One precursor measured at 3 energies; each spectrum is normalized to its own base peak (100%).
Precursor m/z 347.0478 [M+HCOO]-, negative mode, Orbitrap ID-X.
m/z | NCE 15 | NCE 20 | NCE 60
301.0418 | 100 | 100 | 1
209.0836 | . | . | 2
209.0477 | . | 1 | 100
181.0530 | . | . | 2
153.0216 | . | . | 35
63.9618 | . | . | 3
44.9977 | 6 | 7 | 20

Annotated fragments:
301.0418 C12H14ClN2O3S-
Elemental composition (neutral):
C12H15ClN2O3S
Q: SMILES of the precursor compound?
CCC(=O)Nc1ccc(Cl)c(N2CCCS2(=O)=O)c1
